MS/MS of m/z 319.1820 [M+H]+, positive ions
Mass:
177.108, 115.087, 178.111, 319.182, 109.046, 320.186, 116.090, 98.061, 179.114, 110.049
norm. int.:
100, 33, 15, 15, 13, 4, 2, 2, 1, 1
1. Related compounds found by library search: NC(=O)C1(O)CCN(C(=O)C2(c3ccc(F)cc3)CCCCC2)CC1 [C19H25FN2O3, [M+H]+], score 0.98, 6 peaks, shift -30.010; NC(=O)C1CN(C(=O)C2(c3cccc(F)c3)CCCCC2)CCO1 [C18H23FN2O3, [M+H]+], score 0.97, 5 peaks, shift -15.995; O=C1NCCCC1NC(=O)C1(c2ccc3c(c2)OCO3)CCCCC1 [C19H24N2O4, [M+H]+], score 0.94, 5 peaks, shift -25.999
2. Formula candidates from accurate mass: C9H25F2N6O2P (+0.8 ppm), C18H23FN2O2 (+1.2 ppm), C8H24F2N8OS (-4.6 ppm); 24 CHNOPSFCl formulas within 10 ppm
3. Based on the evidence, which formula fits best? C18H23FN2O2
4. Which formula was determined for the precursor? C18H24FN2O2+
5. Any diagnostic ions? 109.046 = fluorobenzyl
6. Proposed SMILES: c1(C2(C(=O)N3CCC(C(N)=O)C3)CCCCC2)ccc(F)cc1
7. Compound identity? 1-[1-(4-fluorophenyl)cyclohexanecarbonyl]pyrrolidine-3-carboxamide
8. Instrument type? Bruker timsTOF Pro 2
9. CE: 20 eV
10. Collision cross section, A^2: 171.5
